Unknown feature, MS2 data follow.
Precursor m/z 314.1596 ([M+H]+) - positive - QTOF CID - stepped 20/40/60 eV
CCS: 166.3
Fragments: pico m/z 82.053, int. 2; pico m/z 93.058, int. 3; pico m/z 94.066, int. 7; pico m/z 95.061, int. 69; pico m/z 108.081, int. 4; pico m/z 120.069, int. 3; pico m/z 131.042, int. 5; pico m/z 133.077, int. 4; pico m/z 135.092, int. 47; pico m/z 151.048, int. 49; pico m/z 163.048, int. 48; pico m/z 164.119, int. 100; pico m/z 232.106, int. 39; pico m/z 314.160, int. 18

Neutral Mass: 313.1514
Precursor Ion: C14H19F3N5+
Fragments: 164.119 C9H14N3+, 151.048 C5H6F3N2+, 95.061 C5H7N2+
Formula: C14H18F3N5
Rdbe: 7
Groups: tertiary amine; pyrrolidine; imidazole; pyrazole; trifluoromethyl
Smiles: Cn1cc(C2CCCN2Cc2nccn2CC(F)(F)F)cn1
